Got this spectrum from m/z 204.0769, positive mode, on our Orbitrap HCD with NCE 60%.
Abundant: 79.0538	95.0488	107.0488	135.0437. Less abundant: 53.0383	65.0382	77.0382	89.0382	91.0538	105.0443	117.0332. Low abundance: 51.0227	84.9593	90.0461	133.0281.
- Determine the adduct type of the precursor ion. [M+H]+
- Assigned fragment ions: 135.0437 C8H7O2+; 117.0332 C8H5O+; 107.0488 C7H7O+; 95.0488 C6H7O+; 91.0538 C7H7+; 89.0382 C7H5+; 79.0538 C6H7+; 77.0382 C6H5+
- Mass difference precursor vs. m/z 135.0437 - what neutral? C2H3N3
- Molecular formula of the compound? C10H9N3O2
- Degree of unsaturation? 8
- SMILES: O=C(O)c1cccc(Cn2cncn2)c1
